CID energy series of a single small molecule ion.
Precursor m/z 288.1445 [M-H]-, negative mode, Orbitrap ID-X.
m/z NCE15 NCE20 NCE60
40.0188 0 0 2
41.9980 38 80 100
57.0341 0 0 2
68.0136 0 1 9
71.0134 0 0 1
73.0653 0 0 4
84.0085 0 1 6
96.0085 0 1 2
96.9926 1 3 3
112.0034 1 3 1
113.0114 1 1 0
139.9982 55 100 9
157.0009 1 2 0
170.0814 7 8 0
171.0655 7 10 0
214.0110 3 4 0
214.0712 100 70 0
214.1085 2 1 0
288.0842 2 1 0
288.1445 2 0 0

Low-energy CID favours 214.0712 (C9H12NO5-), whereas high-energy CID favours 41.9980 (CNO-).
State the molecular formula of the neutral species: C13H23NO6
Give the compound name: Boc-d-asp-otbu
Deduced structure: O=C(OC(C)(C)C)C(CC(=O)O)NC(=O)OC(C)(C)C
